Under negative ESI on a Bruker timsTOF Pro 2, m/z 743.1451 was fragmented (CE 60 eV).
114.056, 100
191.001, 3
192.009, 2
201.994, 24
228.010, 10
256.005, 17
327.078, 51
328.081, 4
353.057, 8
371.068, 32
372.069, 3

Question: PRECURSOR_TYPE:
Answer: [2M-H]-
Question: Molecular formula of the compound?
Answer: C16H15F3N2O3S
Question: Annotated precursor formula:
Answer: C32H29F6N4O6S2-
Question: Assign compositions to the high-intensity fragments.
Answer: 256.005 C11H5F3NOS-, 114.056 C5H8NO2-
Question: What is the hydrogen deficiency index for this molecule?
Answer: 9
Question: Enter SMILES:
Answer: O=C(O)C1CCCN1C(=O)CCc1nc2cc(C(F)(F)F)ccc2s1
Question: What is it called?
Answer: 1-{3-[5-(trifluoromethyl)-1,3-benzothiazol-2-yl]propanoyl}pyrrolidine-2-carboxylic acid
